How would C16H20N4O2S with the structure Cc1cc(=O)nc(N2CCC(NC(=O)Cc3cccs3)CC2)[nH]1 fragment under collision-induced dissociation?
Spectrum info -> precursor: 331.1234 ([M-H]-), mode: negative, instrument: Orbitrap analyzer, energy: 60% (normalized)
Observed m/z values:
abundant [> 30 %]: 207.124; 41.998; 97.011; 190.098; 96.003
less abundant [5–30 %]: 124.051; 107.061; 233.103; 136.051
